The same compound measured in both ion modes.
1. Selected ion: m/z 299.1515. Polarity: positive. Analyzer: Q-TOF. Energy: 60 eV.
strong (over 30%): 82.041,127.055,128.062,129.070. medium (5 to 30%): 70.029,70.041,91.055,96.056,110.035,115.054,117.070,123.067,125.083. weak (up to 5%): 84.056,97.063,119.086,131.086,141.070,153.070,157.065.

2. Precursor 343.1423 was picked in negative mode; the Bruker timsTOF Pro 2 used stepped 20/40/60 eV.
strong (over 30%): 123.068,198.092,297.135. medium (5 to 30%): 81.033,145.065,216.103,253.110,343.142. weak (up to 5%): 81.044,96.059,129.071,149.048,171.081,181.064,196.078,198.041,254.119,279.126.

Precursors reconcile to 298.1442 from 299.1515 as [M+H]+; 298.1441 from 343.1423 as [M+HCOO]-.
FORMULA: C16H18N4O2
FRAGMENTS: from the [M+H]+ precursor, 129.070 C10H9+; 128.062 C10H8+; 127.055 C10H7+; 125.083 C5H9N4+; 82.041 C3H4N3+
SMILES: n1ncn2c1CN(C(=O)C1(O)CCc3ccccc3C1)CC2
NAME: 2-{5H,6H,7H,8H-[1,2,4]triazolo[4,3-a]pyrazine-7-carbonyl}-1,2,3,4-tetrahydronaphthalen-2-ol
